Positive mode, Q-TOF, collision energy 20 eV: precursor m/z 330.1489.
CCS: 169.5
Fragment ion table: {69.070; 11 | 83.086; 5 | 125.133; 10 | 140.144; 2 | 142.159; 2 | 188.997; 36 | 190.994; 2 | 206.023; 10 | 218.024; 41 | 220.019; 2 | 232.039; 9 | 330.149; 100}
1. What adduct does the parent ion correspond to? [M+H]+
2. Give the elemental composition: C14H23N3O4S
3. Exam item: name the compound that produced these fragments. 2-{4-[(2,2,5,5-tetramethylpiperidin-1-yl)sulfonyl]-1H-pyrazol-1-yl}acetic acid
4. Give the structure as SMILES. CC1(C)CCC(C)(C)N(S(=O)(=O)c2cnn(CC(=O)O)c2)C1
